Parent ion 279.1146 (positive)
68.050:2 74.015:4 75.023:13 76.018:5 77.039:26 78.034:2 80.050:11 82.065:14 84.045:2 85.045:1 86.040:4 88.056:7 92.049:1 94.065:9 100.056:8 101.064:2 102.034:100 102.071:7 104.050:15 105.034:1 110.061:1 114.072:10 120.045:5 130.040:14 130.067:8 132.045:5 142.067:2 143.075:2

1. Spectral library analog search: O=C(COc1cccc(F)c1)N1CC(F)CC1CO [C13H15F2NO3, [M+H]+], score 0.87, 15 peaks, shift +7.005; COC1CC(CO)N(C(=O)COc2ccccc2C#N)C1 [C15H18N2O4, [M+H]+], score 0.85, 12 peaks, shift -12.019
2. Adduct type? [M+H]+
3. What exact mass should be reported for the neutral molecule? 278.1067
4. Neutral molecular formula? C14H15FN2O3
5. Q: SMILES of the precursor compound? N#Cc1ccccc1OCC(=O)N1CC(F)CC1CO
6. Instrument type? Bruker timsTOF Pro 2
7. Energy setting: 60 eV
8. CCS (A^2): 157.1
